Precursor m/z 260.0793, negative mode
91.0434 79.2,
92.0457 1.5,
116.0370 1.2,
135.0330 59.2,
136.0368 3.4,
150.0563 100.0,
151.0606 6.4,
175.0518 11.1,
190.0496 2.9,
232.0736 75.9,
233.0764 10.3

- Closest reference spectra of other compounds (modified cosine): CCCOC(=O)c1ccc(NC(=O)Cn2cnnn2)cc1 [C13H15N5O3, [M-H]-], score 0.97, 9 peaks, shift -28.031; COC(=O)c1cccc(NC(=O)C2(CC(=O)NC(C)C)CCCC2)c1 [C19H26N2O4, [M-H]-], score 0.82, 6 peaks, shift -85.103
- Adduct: [M-H]-
- Anyone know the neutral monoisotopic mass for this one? 261.0862
- Candidate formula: C11H11N5O3
- Translate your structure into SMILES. COC(=O)c1ccc(NC(=O)Cn2cnnn2)cc1
- Which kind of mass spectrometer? Bruker timsTOF Pro 2
- Which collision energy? stepped 20/40/60 eV
- Collision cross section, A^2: 159.0
